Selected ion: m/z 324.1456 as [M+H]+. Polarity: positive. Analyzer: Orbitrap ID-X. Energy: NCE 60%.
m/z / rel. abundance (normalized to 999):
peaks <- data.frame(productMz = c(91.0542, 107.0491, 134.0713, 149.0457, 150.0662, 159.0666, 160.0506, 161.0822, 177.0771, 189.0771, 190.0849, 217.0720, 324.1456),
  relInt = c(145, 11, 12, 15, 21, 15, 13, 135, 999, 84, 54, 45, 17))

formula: C17H17N5O2
fragments: 177.0771 C8H9N4O+; 161.0822 C8H9N4+; 91.0542 C7H7+
smiles: O=C(Cn1cnc2nc3n(c2c1=O)CCC3)NCc1ccccc1
